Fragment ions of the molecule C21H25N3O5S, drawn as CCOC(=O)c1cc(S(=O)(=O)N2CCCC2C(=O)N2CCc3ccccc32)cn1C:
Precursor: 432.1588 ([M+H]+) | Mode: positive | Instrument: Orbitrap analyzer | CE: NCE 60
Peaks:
Peak|m/e|intensity
1|168.065|100
2|216.033|87
3|140.034|34
